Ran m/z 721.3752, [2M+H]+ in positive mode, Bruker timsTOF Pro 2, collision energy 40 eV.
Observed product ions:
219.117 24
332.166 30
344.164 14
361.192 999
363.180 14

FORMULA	C23H24N2O2
SMILES	C1C2c3ccccc3C(c3ccccc32)C1CNC(=O)C1CCC(=O)NC1
